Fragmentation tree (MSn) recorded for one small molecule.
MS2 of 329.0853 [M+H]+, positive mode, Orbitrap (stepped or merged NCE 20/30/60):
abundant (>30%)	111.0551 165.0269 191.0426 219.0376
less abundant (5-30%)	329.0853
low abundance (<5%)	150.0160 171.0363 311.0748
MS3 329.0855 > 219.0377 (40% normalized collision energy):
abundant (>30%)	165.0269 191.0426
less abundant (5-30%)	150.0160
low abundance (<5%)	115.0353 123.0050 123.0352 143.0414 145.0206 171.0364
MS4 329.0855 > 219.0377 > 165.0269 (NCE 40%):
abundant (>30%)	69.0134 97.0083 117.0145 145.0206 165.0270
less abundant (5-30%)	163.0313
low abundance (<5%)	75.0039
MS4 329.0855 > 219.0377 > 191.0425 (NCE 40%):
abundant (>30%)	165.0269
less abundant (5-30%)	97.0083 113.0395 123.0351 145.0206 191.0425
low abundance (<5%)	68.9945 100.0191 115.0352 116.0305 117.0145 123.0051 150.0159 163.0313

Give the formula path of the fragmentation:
C13H12F3N4O3+ -(C5H6N2O)-> C8H6F3N2O2+ -(C3H2O)-> C5H4F3N2O+
C13H12F3N4O3+ -(C5H6N2O)-> C8H6F3N2O2+ -(CO)-> C7H6F3N2O+
Formula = C13H11F3N4O3
Smiles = CC(C(=O)Nc1ncccc1O)n1nc(C(F)(F)F)ccc1=O
